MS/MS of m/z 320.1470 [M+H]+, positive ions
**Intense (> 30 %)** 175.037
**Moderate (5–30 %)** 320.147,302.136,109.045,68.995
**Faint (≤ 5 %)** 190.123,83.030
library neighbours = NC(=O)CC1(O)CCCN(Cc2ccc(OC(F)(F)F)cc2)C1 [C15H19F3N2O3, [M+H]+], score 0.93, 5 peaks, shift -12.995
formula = C15H20F3NO3
precursor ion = C15H21F3NO3+
smiles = CN(Cc1ccc(OC(F)(F)F)cc1)CC1(O)CCOCC1
instrument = Bruker timsTOF Pro 2
collision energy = 20/40/60 eV combined
ccs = 171.5
